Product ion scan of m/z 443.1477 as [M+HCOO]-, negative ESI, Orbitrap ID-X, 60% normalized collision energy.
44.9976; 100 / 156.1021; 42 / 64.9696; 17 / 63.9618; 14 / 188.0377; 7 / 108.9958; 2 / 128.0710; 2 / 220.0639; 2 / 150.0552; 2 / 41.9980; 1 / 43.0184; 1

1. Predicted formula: C18H26N2O6S
2. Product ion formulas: 188.0377 C7H10NO3S-, 156.1021 C8H14NO2-, 64.9696 HO2S-, 63.9618 O2S-, 44.9976 CHO2-
3. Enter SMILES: c1cc(OC)ccc1C(=O)NCCS(=O)(=O)N1CCC(C(=O)OCC)CC1
